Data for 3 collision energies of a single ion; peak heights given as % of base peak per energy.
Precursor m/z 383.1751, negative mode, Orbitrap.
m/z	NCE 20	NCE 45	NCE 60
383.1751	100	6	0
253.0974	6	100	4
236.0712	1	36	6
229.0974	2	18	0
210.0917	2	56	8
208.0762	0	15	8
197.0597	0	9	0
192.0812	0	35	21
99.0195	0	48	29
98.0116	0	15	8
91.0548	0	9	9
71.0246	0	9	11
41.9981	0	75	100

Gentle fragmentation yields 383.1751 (C25H23N2O2-) as the main ion, while stronger fragmentation makes 41.9981 (CNO-) the main ion.
adduct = [M-H]-
fragments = 253.0974 C15H13N2O2-, 236.0712 C15H10NO2-, 229.0974 C13H13N2O2-, 210.0917 C14H12NO-, 208.0762 C14H10NO-, 192.0812 C14H10N-, 99.0195 C3H3N2O2-, 98.0116 C3H2N2O2-
formula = C25H24N2O2
smiles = c1(C(=O)NCC(=O)NC2CCCc3ccccc32)ccc(-c2ccccc2)cc1
